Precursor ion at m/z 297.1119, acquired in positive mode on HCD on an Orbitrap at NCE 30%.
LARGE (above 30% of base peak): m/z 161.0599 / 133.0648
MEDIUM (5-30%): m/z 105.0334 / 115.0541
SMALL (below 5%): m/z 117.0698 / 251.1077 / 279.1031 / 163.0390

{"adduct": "[M+H]+", "precursor_ion": "C18H17O4+", "fragments": "161.0599 C10H9O2+, 133.0648 C9H9O+, 105.0334 C7H5O+", "formula": "C18H16O4", "rdbe": "11", "smiles": "O=C(CCC(=O)c1ccc2c(c1)OCCO2)c1ccccc1", "name": "Dalosirvat"}
